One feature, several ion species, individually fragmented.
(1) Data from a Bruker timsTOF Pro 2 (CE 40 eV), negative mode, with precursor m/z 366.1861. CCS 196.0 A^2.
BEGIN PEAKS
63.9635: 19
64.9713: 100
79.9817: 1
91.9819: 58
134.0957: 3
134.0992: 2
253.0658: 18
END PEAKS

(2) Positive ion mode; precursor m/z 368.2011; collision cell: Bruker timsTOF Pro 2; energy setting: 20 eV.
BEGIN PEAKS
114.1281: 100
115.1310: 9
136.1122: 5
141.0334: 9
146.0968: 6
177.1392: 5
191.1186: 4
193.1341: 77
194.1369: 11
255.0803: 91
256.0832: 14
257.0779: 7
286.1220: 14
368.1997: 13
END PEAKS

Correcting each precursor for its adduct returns 367.1934 from 366.1861 as [M-H]-; 367.1938 from 368.2011 as [M+H]+.
Elemental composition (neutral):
C18H29N3O3S
What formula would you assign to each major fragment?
from the [M+H]+ precursor, 286.1220 C12H20N3O3S+, 255.0803 C11H15N2O3S+, 193.1341 C11H17N2O+, 141.0334 C10H5O+, 114.1281 C7H16N+
Name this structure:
2-{[cyclohexyl(methyl)sulfamoyl]amino}-N-(2,4,6-trimethylphenyl)acetamide
Canonical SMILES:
O=S(=O)(NCC(=O)Nc1c(C)cc(C)cc1C)N(C)C1CCCCC1
